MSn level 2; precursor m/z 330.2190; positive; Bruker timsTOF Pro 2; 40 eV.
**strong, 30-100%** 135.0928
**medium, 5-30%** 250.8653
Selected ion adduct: [M+H-NH3]+
Which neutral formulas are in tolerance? C17H35N2O3P (-0.7 ppm), C19H30N4O2 (+4.0 ppm), C14H28F2N8 (-6.4 ppm); 16 CHNOPSFCl formulas within 10 ppm
Which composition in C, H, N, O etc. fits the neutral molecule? C19H30N4O2
Write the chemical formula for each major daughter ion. 135.0928 C8H11N2+
How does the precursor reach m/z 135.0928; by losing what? C11H17NO2
Compound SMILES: Cn1cc2c(n1)CCCC2C(=O)N(CCC1CCCCC1)CC(N)=O
